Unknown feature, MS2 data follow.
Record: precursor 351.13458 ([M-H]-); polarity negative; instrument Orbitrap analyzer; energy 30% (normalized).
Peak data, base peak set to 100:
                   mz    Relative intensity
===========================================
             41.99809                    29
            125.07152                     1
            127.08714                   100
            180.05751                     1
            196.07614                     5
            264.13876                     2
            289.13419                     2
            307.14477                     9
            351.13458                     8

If [M-H]- is correct, the neutral compound is 351.13458 + 1.0073 = 352.1419 Da.
5 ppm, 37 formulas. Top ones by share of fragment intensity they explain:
C10H18F2N8O4 -0.1 ppm, 100%
C12H24N4O6S +0.6 ppm, 100%
C20H20N2O4 -1.3 ppm, 100%
C11H22FN6O4P -1.6 ppm, 100%
C14H21N6O3P +1.7 ppm, 100%
Fragment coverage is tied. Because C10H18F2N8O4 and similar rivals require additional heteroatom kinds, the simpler C20H20N2O4 is chosen (-1.3 ppm; RDBE 12).
Main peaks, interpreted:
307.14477 C19H19N2O2-, loss of carbon dioxide (CO2)
196.07614 C13H10NO-, loss of C7H9NO3
127.08714 C6H11N2O-, loss of C14H8O3
41.99809 CNO-, loss of C19H19NO3; cyanate
Observed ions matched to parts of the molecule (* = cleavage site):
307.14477 *c1ccccc1-c1ccccc1C(=O)N1CCC(C(N)=O)CC1
127.08714 *N1CCC(C(N)=O)CC1
Verdict: 2'-(4-carbamoylpiperidine-1-carbonyl)-[1,1'-biphenyl]-2-carboxylic acid, formula C20H20N2O4, SMILES NC(=O)C1CCN(C(=O)c2ccccc2-c2ccccc2C(=O)O)CC1.
